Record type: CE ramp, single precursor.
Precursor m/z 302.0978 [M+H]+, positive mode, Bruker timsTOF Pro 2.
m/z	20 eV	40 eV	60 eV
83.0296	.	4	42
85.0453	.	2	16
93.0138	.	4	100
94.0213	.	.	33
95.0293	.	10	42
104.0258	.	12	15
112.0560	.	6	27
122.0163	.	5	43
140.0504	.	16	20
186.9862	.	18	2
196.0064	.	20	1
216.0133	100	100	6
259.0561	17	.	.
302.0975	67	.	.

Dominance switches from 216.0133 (C8H7FNO3S+) to 93.0138 (C6H2F+) across the collision energy range.
Q: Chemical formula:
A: C12H16FN3O3S
Q: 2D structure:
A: CNS(=O)(=O)c1cc(C(=O)N2CCNCC2)ccc1F
